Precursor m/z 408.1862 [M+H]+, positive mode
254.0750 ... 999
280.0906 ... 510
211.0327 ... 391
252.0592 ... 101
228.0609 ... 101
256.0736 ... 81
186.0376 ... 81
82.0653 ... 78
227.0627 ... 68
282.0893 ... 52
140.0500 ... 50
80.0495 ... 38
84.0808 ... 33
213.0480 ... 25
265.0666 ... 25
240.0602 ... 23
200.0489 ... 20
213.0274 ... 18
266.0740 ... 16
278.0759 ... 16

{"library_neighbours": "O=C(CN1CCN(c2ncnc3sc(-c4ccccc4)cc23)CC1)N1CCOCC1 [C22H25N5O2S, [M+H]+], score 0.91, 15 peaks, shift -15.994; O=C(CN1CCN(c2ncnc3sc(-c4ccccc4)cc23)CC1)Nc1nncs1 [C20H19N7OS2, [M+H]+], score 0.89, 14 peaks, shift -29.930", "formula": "C22H25N5OS", "fragments": "280.0906 C16H14N3S+; 254.0750 C14H12N3S+; 211.0327 C12H7N2S+", "groups": "amide; tertiary amine; benzene ring; piperazine; pyrrolidine; thiophene; pyrimidine", "smiles": "O=C(CN1CCN(c2ncnc3sc(-c4ccccc4)cc23)CC1)N1CCCC1", "instrument": "Bruker timsTOF Pro 2", "collision_energy": "60 eV", "ccs": "205.2"}
